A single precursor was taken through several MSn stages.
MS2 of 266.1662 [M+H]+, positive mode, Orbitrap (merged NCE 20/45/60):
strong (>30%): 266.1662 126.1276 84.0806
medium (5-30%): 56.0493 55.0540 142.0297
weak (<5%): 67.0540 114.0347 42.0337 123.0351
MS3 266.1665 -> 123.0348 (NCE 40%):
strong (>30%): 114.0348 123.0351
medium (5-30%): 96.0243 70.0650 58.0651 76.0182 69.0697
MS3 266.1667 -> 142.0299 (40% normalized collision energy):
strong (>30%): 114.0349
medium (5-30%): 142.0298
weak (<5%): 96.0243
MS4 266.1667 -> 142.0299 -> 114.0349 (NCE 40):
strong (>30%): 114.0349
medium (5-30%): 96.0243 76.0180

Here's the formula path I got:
C14H21FN3O+ -(C8H17NO)-> C6H4FN2+
C14H21FN3O+ -(C5H17FN2)-> C9H4NO+
Deduce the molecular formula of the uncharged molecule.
C14H20FN3O
Give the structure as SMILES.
CC(C)N1CCC(NC(=O)c2ccc(F)cn2)CC1
